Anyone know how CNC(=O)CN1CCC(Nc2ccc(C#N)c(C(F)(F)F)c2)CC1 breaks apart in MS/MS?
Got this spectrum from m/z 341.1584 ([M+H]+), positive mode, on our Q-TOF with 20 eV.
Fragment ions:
pk 96.0810 336 <C6H10N+>, pk 101.0713 136 <C4H9N2O+>, pk 124.0761 39 <C7H10NO+>, pk 155.1186 1000 <C8H15N2O+>, pk 282.1218 221 <C14H15F3N3+>, pk 341.1588 758 <C16H20F3N4O+>
CCS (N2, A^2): 189.6
